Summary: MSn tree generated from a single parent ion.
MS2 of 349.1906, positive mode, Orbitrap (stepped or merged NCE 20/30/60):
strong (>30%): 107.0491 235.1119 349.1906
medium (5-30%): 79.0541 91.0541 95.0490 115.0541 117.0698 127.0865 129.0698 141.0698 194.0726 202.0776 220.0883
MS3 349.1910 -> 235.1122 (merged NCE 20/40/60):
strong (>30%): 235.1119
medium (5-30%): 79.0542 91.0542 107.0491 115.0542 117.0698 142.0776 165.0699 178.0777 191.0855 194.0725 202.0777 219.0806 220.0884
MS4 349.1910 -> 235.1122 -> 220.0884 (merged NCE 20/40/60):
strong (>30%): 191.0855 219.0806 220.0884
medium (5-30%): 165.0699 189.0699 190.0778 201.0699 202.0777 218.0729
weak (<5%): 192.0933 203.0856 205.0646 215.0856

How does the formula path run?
C22H25N2O2+ -(C5H10N2O)-> C17H15O+ -(CH3)-> C16H12O+
Adduct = [M+H]+
Formula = C22H24N2O2
Smiles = CN(CCC=C1c2ccccc2COc2ccccc21)C1CCNC1=O
